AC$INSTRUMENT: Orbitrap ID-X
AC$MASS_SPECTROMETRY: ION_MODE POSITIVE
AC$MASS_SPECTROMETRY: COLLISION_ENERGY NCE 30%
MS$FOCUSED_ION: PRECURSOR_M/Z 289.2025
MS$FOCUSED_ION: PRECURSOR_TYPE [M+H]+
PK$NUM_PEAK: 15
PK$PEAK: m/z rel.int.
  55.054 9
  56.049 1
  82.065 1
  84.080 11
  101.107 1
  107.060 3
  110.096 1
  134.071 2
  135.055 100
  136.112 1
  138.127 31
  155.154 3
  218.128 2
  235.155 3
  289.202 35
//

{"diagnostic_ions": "84.080 = tetrahydropyridinium (piperidine type)", "formula": "C16H24N4O", "smiles": "O=C(CCc1cnccn1)NC1CCN(CC2CC2)CC1"}
